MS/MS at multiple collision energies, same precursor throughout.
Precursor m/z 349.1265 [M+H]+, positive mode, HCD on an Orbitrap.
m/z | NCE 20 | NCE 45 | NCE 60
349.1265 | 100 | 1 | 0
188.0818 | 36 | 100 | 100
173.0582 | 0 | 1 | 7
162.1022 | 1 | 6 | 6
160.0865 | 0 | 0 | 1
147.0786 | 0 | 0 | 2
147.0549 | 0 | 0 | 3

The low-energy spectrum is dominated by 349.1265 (C17H16F3N4O+), the high-energy spectrum by 188.0818 (C10H10N3O+).
Formula	C17H15F3N4O
Smiles	Cc1nc2cc(NC(=O)Nc3cccc(C(F)(F)F)c3)ccc2n1C
